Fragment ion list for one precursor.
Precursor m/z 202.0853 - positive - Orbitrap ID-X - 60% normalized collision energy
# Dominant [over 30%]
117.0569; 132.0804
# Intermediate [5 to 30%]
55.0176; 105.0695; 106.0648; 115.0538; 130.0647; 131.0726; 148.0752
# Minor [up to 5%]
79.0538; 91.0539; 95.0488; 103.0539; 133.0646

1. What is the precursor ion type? [M+H-H2O]+
2. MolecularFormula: C12H13NO3
3. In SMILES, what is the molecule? O=C(O)CCN1C(=O)CCc2ccccc21
4. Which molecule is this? 3-(2-oxo-1,2,3,4-tetrahydroquinolin-1-yl)propanoic acid
